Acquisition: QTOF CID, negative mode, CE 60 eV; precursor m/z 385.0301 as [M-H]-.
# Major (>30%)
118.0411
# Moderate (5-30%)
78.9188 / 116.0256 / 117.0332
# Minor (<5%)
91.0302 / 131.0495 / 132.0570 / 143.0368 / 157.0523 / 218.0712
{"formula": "C17H15BrN4O2", "smiles": "O1CCN(C(=O)c2ccc3nc[nH]c3n2)CC1c1cccc(Br)c1"}
